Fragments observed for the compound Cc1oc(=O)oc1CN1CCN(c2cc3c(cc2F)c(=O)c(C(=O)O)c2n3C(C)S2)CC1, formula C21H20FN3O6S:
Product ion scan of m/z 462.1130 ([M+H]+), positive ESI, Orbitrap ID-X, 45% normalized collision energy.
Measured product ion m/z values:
strong (>30%): 360.135
medium (5-30%): 289.044 263.065 261.049 248.119 247.111 246.104 205.077 164.051 138.091 113.023 104.107 70.065 69.033 43.018
weak (<5%): 332.086 316.146 306.108 304.092 191.062
